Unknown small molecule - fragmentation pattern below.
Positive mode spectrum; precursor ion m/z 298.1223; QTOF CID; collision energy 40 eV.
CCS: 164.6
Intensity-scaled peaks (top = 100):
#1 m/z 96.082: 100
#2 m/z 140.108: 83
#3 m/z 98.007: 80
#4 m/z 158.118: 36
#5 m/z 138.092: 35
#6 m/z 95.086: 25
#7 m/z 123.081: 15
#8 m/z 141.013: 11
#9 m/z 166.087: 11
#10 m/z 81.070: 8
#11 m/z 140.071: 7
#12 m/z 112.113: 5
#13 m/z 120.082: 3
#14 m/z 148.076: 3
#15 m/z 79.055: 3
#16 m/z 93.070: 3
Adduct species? [M+H]+
Molecular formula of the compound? C13H19N3O3S
Structure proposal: O=C(O)CCC1CCCN(C(=O)NCc2cscn2)C1
